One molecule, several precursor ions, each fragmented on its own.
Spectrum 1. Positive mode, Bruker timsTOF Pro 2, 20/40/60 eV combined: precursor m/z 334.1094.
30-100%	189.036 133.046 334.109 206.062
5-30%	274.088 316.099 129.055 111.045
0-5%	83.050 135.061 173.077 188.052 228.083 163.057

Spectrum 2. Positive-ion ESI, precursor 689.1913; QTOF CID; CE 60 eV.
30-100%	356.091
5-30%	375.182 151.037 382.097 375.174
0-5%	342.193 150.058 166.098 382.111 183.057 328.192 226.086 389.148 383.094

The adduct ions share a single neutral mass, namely 333.1021 from 334.1094 as [M+H]+; 333.1010 from 689.1913 as [2M+Na]+.
- State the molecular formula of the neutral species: C17H16FNO5
- Annotate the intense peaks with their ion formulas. from the [M+H]+ precursor, 316.099 C17H15FNO4+, 274.088 C15H13FNO3+, 206.062 C11H9FNO2+, 189.036 C11H6FO2+, 133.046 C9H6F+
- Inferred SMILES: C(=O)(NC1(CC(=O)O)CCOC1)c1ccc(-c2ccc(F)cc2)o1
